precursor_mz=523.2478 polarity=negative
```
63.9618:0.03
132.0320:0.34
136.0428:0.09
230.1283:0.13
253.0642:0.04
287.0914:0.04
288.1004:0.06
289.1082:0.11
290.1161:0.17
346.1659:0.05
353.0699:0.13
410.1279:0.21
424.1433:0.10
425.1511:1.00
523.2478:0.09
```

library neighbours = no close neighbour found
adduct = [M-H]-
neutral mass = 524.2570
candidate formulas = C27H39ClF2N4S (-0.2 ppm), C27H33FN6O4 (+0.7 ppm), C28H41ClO7 (+1.9 ppm), C27H36N6O3S (-3.6 ppm); 150 CHNOPSFCl formulas within 5 ppm
formula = C27H36N6O3S
rdbe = 13
class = Benzenoids > Benzene and substituted derivatives > Benzenesulfonamides
groups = tertiary amine; aniline nitrogen; sulfonamide; benzene ring; pyrrolidine; pyrimidine
smiles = Cc1cnc(Nc2ccc(OCCN3CCCC3)cc2)nc1Nc1cccc(S(=O)(=O)NC(C)(C)C)c1
name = Fedratinib
instrument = Orbitrap ID-X
collision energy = 45% (normalized)
